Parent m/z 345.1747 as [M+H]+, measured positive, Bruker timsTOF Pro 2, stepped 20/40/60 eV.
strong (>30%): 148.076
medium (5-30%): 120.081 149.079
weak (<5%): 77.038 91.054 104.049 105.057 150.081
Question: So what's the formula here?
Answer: C18H24N4OS
Question: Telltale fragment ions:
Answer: 77.038 = phenyl
Question: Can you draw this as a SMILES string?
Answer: Cc1ncc(CN2CCN(C(=O)c3ccc(N(C)C)cc3)CC2)s1
